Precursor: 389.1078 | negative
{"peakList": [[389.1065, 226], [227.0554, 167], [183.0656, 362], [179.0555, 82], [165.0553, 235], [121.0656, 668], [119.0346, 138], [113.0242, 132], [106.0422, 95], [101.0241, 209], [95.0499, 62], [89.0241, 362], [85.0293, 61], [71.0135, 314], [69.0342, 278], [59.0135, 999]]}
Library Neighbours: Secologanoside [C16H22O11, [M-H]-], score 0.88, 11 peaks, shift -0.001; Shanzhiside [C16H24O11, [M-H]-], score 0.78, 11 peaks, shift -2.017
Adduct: [M-H]-
Formula: C16H22O11
Fragments: 183.0656 C9H11O4-, 121.0656 C8H9O-, 59.0135 C2H3O2-
Diagnostic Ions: 113.0242 = hexuronic-acid or hexose ring fragment, 59.0135 = acetate or sugar cross-ring ion
Smiles: CC1OC(=O)CC2C(C(=O)O)=COC(OC3OC(CO)C(O)C(O)C3O)C12
Instrument: Orbitrap ID-X
Collision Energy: merged NCE 20/30/60
